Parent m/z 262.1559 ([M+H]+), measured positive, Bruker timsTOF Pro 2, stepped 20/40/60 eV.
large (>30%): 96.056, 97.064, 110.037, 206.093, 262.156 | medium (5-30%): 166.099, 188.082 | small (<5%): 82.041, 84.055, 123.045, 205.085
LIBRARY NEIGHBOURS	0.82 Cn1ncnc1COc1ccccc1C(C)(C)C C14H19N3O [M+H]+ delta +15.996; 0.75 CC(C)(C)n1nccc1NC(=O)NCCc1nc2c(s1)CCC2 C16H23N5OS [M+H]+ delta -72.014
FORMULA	C14H19N3O2
GROUPS	benzene ring
SMILES	CC(C)COc1ccc(OCc2ncnn2C)cc1
